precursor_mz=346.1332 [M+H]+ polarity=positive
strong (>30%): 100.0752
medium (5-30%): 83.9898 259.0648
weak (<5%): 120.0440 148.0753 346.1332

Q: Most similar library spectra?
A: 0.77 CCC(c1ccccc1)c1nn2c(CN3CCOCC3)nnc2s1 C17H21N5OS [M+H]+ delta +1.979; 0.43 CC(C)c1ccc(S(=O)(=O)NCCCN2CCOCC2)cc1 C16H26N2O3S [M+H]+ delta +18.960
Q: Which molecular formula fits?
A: C16H19N5O2S
Q: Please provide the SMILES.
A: CCOc1ccccc1-c1nn2c(CN3CCOCC3)nnc2s1
Q: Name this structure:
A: 6-(2-ethoxyphenyl)-3-(morpholin-4-ylmethyl)[1,2,4]triazolo[3,4-b][1,3,4]thiadiazole
Q: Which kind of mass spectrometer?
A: Orbitrap ID-X
Q: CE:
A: NCE 30
